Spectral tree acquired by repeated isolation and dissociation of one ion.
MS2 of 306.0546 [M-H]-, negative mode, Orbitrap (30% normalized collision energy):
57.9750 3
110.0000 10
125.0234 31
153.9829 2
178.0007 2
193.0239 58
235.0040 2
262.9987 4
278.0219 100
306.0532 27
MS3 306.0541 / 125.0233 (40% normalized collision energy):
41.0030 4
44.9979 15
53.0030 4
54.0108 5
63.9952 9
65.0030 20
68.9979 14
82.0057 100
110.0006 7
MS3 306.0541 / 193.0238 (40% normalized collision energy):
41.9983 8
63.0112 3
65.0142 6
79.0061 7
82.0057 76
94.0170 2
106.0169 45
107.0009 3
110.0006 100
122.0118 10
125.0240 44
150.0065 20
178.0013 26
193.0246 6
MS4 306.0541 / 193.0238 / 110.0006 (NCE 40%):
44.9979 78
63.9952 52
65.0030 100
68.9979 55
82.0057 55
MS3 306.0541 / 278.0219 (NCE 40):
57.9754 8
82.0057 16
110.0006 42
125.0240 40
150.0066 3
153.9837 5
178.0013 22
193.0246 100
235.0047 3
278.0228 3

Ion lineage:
C13H12N3O4S-, minus C2H4 gives C11H8N3O4S-
Formula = C13H13N3O4S
Smiles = COc1coc(C(=O)Nc2nnc(C3CCC3)s2)cc1=O
